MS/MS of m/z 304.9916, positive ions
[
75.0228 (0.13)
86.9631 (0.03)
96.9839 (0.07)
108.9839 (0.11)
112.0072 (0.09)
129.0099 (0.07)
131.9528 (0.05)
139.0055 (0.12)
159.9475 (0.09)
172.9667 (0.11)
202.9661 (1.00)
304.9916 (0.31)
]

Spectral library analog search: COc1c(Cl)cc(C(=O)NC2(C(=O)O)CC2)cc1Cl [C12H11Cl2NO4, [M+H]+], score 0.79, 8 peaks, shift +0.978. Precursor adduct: [M+H]+. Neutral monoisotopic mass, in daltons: 303.9840. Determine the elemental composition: C11H10Cl2N2O2S. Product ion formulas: 202.9661 C8H5Cl2O2+; 159.9475 C6H2Cl2O+; 131.9528 C5H2Cl2+; 112.0072 C6H5Cl+; 108.9839 C6H2Cl+. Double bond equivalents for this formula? 7. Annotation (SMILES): COc1c(Cl)cc(C(=O)NC2=NCCS2)cc1Cl. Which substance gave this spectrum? 3,5-dichloro-N-(4,5-dihydro-1,3-thiazol-2-yl)-4-methoxybenzamide. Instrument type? Orbitrap ID-X, MSn scans merged into one pseudo-MS2. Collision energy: NCE 20/30/40/60 merged.
